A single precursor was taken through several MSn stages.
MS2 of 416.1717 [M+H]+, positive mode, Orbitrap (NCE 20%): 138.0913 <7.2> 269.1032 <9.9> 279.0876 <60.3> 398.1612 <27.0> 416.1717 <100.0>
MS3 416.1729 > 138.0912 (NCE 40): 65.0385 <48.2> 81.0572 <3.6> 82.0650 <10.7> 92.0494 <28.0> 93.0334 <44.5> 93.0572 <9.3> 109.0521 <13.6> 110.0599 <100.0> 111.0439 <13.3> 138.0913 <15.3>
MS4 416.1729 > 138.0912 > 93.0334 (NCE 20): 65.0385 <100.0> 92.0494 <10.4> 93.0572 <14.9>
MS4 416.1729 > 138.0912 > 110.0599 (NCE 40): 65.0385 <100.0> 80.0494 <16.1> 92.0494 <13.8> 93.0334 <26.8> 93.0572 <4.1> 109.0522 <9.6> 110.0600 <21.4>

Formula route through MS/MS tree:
C23H22N5O3+ -(C15H10N4O2)-> C8H12NO+ -(C2H7N)-> C6H5O+
C23H22N5O3+ -(C15H10N4O2)-> C8H12NO+ -(C2H4)-> C6H8NO+
{"formula": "C23H21N5O3", "name": "3-{[(4-ETHOXYPHENYL)CARBAMOYL]METHYL}-N-PHENYL-[1,2,4]TRIAZOLO[4,3-A]PYRIDINE-6-CARBOXAMIDE", "smiles": "CCOc1ccc(NC(=O)Cc2nnc3ccc(C(=O)Nc4ccccc4)cn23)cc1"}
